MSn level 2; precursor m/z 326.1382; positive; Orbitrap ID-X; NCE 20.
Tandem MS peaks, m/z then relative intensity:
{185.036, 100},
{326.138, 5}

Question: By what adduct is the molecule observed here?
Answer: [M+H]+
Question: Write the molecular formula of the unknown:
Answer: C14H20ClN5O2
Question: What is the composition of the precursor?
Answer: C14H21ClN5O2+
Question: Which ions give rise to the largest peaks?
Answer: 185.036 C9H10ClO2+
Question: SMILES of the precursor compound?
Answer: CCCCn1nnnc1NCc1cc(Cl)c(OC)c(OC)c1
